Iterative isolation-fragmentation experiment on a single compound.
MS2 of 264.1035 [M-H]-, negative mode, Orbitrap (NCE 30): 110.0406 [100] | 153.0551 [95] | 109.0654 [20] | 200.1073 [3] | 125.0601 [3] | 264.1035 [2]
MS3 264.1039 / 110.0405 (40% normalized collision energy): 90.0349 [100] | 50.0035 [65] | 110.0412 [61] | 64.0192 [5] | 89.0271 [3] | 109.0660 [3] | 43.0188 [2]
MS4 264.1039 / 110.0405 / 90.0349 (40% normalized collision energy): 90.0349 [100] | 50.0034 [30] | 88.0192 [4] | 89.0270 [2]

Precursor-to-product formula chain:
C14H15FNO3-, minus C8H10O3 gives C6H5FN-, minus FH gives C6H4N-
Question: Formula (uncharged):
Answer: C14H16FNO3
Question: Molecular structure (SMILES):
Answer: O=C(Nc1ccccc1F)C1CCCCC1C(=O)O
